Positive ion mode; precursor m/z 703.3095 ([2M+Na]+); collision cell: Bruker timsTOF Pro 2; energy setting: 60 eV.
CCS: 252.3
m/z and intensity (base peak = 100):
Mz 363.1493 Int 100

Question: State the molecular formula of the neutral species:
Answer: C17H22F2N2O3
